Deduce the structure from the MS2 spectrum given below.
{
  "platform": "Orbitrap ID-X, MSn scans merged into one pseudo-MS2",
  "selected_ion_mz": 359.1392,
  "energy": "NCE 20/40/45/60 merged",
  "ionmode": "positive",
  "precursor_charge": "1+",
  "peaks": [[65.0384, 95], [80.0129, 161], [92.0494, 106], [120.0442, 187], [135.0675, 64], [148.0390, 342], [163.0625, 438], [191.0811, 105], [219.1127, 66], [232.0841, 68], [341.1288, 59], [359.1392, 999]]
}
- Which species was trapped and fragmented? [M+H]+
- Which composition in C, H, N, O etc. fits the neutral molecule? C19H19FN2O4
- Substructure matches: amide; lactam; methoxy; benzene ring; aryl fluoride
- Structure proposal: O=C(COc1ccccc1F)Nc1ccc(OC)c(N2CCCC2=O)c1
- Substance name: 2-(2-fluorophenoxy)-N-[4-methoxy-3-(2-oxopyrrolidin-1-yl)phenyl]acetamide
